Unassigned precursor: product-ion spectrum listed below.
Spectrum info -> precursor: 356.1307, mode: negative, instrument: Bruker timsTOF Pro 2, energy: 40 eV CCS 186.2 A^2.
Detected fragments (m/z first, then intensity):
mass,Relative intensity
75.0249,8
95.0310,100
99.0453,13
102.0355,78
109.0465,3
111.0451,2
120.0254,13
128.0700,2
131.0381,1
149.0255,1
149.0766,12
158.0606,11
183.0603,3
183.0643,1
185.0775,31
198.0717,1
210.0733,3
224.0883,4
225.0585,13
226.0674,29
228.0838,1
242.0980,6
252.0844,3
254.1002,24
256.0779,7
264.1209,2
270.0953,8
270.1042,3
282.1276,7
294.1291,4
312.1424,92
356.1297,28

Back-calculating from [M-H]-, 356.1307 + 1.0073 yields a neutral mass of 357.1380 Da.
Candidates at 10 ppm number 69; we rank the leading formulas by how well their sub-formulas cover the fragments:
C20H20FNO4 +1.0 ppm, 99%
C13H20FN7O2S -1.0 ppm, 97%
C11H25FN5O3PS -5.6 ppm, 95%
C11H22F2N5O4P +0.6 ppm, 92%
The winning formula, C20H20FNO4, shows a +1.0 ppm deviation and RDBE 11.
Which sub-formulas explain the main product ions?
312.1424 C19H19FNO2-, loss of carbon dioxide (CO2)
254.1002 C16H13FNO-, loss of C4H6O3
226.0674 C14H9FNO-, loss of C6H10O3
185.0775 C13H10F-, loss of C7H9NO4
102.0355 C7H4N-, loss of C13H15FO4
99.0453 C5H7O2-, loss of C15H12FNO2
95.0310 C6H4F-, loss of C14H15NO4
Substructures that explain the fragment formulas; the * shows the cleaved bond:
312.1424 *C1OC(C(=O)NC(c2ccccc2)c2cccc(F)c2)CC1C
254.1002 *CC(*)C(=O)NC(c1ccccc1)c1cccc(F)c1
226.0674 *C(=O)NC(c1ccccc1)c1cccc(F)c1
185.0775 *C(c1ccccc1)c1cccc(F)c1
The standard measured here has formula C20H20FNO4 and structure CC1CC(C(=O)NC(c2ccccc2)c2cccc(F)c2)OC1C(=O)O.
